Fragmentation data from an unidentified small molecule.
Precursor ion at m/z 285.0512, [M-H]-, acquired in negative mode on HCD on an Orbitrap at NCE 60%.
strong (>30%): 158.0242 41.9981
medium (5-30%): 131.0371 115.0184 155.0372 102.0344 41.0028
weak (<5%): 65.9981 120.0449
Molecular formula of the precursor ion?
C14H9N2O5-
Base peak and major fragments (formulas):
158.0242 C9H4NO2-, 131.0371 C8H5NO-, 115.0184 C8H3O-, 102.0344 C7H4N-, 41.9981 CNO-
Anything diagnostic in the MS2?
41.9981 = cyanate
Chemical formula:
C14H10N2O5
Any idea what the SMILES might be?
Cc1cc(C(=O)Nc2ccc3oc(C(=O)O)cc3c2)on1
